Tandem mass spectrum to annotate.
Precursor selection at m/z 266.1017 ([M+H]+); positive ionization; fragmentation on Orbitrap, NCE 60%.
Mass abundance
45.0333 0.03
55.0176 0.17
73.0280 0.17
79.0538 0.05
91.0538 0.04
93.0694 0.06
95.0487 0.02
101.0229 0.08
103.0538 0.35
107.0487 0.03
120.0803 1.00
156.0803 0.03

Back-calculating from [M+H]+, 266.1017 - 1.0073 yields a neutral mass of 265.0944 Da.
My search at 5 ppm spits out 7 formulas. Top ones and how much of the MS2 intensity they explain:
C11H17F2NO2S -1.4 ppm, 82%
C7H16N5O4P +1.6 ppm, 100%
C13H15NO5 -2.3 ppm, 100%
C14H16FNOS +2.9 ppm, 88%
Coverage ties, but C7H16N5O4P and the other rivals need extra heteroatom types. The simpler C13H15NO5 is right (-2.3 ppm; RDBE 7).
Fragment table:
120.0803 C8H10N+, loss of C5H6O5; phenylalanine immonium
103.0538 C8H7+, loss of C5H9NO5
101.0229 C4H5O3+, loss of C9H11NO2
93.0694 C7H9+, loss of C6H7NO5
91.0538 C7H7+, loss of C6H9NO5; benzyl/tropylium
79.0538 C6H7+, loss of C7H9NO5
73.0280 C3H5O2+, loss of C10H11NO3
55.0176 C3H3O+, loss of C10H13NO4
Each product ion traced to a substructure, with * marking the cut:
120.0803 *NC(*)Cc1ccccc1
103.0538 *C(*)Cc1ccccc1
101.0229 *C(=O)CCC(=O)O
93.0694 *Cc1ccccc1
Conclusion: Succinic acid L-phenylalanine, C13H15NO5, O=C(O)CCC(=O)NC(Cc1ccccc1)C(=O)O.
